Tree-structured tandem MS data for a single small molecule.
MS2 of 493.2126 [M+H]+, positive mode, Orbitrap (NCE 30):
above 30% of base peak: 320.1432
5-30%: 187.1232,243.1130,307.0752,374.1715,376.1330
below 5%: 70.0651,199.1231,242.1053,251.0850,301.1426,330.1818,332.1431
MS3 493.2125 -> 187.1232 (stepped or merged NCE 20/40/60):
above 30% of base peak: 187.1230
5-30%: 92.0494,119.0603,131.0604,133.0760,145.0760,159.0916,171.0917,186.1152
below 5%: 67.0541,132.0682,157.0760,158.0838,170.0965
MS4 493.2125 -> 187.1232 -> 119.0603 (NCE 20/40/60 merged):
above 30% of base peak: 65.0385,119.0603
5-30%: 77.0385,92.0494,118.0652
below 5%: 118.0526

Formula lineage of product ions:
C23H33N4O6S+ -(C11H18N2O6S)-> C12H15N2+ -(C5H8)-> C7H7N2+
1. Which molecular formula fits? C23H32N4O6S
2. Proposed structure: O=C(CN1C(=O)C2CCCCN2c2ccc(S(=O)(=O)N3CCCC3)cc21)NCC1COCCO1
